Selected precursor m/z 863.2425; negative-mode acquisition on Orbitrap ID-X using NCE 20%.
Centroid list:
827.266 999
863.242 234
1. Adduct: [M+Cl]-
2. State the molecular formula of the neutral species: C30H52O26
3. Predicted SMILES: C1(CO)OC(COC2(COC3(COC4(CO)OC(CO)C(O)C4O)OC(CO)C(O)C3O)OC(CO)C(O)C2O)(OC2OC(CO)C(O)C(O)C2O)C(O)C1O
4. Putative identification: 1F-Fructofuranosylnystose
